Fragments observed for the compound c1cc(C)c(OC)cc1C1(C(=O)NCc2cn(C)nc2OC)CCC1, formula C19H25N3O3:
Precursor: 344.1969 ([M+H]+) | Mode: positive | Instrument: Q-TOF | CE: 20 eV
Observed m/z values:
113.072 999 C5H9N2O+
125.071 843 C6H9N2O+
175.112 115 C12H15O+
Ion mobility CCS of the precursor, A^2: 186.9
